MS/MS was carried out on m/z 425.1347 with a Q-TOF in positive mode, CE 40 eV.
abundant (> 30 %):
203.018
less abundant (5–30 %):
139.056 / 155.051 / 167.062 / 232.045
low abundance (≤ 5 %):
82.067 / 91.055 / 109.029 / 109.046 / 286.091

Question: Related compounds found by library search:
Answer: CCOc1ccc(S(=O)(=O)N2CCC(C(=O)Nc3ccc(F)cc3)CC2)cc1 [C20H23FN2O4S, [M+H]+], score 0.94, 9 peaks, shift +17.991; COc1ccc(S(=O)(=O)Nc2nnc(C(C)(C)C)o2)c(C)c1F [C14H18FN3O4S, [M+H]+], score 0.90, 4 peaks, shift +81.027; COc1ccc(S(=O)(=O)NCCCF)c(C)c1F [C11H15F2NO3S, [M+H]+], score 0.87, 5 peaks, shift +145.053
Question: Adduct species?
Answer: [M+H]+
Question: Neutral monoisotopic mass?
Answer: 424.1268
Question: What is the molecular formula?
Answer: C20H22F2N2O4S
Question: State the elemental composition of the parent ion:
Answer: C20H23F2N2O4S+
Question: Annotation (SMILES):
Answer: O=C(Nc1ccc(F)cc1)C1CCN(S(=O)(=O)c2ccc(OCCF)cc2)CC1
